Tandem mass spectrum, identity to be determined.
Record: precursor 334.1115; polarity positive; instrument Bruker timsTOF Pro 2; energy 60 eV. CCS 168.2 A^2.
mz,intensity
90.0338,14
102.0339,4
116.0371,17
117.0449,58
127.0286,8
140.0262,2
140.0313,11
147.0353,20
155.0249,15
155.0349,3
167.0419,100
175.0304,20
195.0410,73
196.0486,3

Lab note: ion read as [M+H]+, so M = 334.1115 - 1.0073 = 333.1042 Da.
At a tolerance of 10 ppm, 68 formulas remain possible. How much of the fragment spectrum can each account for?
C16H17FN3O2P -0.1 ppm, 97%
C15H13F2N5O2 +1.5 ppm, 100%
C12H20ClN5O2S +4.8 ppm, 98%
C11H20N5O3PS +5.3 ppm, 99%
Fragment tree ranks C15H13F2N5O2 first (+1.5 ppm, RDBE 11).
Assign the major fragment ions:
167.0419 C8H5F2N2+, loss of C7H9N3O2
147.0353 C8H4FN2+, loss of C7H10FN3O2
127.0286 C8H3N2+, loss of C7H11F2N3O2
117.0449 C7H5N2+, loss of C8H9F2N3O2
102.0339 C7H4N+, loss of C8H10F2N4O2
Proposed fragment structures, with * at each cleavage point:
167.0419 *c1cccc2[nH]c(C(F)F)nc12
117.0449 *c1nc2c(*)cccc2[nH]1
Verdict: 5-{5-[2-(difluoromethyl)-1H-1,3-benzodiazol-4-yl]-1,2,4-oxadiazol-3-yl}piperidin-2-one, formula C15H13F2N5O2, SMILES O=C1CCC(c2noc(-c3cccc4[nH]c(C(F)F)nc34)n2)CN1.
